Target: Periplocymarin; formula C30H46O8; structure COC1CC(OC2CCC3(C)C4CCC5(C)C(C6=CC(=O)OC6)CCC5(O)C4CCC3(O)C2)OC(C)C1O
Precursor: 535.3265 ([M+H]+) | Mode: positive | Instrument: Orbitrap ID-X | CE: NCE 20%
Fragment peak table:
- MEDIUM, 5-30%: 69.0331 [C4H5O+] / 95.0488 [C6H7O+] / 105.0695 [C8H9+]
- LARGE, above 30% of base peak: 113.0593 [C6H9O2+] / 145.0855 [C7H13O3+] / 337.2166 [C23H29O2+] / 355.2263 [C23H31O3+] / 373.2367 [C23H33O4+]
